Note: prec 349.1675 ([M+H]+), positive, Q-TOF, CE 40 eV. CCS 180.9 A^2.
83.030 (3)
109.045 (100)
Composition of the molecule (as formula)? C17H21FN4O3. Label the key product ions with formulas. 109.045 C7H6F+. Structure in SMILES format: CCOC(=O)c1cnn(C)c1NC(=O)CN(C)Cc1ccc(F)cc1.
